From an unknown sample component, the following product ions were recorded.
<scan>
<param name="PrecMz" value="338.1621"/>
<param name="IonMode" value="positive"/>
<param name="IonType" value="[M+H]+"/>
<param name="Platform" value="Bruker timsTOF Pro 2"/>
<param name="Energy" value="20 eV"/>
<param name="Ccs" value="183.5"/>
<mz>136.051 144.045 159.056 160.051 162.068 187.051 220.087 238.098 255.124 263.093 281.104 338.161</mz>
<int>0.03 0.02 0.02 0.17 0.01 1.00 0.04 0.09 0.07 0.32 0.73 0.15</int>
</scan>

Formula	C18H19N5O2
Smiles	O=C(NC1CC1)c1ccccc1NCCn1nc2ccccn2c1=O
